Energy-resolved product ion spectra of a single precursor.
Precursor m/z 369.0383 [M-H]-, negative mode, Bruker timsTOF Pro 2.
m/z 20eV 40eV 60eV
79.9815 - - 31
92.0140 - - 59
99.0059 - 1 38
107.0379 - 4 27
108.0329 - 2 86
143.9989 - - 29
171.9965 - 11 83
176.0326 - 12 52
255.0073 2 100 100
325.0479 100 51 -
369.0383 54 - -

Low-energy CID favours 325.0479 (C11H12F3N2O4S-), whereas high-energy CID favours 255.0073 (C9H7N2O5S-).
FRAGMENTS	325.0479 C11H12F3N2O4S-, 255.0073 C9H7N2O5S-, 176.0326 C7H5F3NO-, 107.0379 C6H5NO-, 99.0059 C2H2F3O-, 92.0140 C5H2NO-, 79.9815 H2NO2S-
FORMULA	C12H13F3N2O6S
SMILES	C1C(C(=O)O)OCCN1S(=O)(=O)c1ccc(OCC(F)(F)F)nc1
